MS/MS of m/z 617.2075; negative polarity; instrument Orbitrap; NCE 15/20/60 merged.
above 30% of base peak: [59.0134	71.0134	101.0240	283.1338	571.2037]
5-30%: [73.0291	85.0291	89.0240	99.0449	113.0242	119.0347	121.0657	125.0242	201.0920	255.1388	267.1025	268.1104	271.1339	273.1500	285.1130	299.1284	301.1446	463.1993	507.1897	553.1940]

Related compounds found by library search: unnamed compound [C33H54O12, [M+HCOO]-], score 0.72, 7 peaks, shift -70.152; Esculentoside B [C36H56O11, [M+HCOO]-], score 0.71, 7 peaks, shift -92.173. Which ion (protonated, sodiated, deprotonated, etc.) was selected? [M+HCOO]-. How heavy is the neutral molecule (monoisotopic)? 572.2105. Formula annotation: C26H36O14. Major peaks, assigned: 571.2037 C26H35O14-, 553.1940 C26H33O13-, 283.1338 C18H19O3-, 125.0242 C6H5O3-, 101.0240 C4H5O3-, 89.0240 C3H5O3-, 71.0134 C3H3O2-, 59.0134 C2H3O2-. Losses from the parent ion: CH2O2 (formic acid from the adduct) to 571.2037. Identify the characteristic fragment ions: 113.0242 = hexuronic-acid or hexose ring fragment, 59.0134 = acetate or sugar cross-ring ion. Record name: Eurycomanol 2-O-. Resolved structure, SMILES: C=C1C(O)C2(O)OCC34C(CC5C(C)=CC(OC6OC(CO)C(O)C(O)C6O)C(O)C5(C)C23)OC(=O)C(O)C14O.
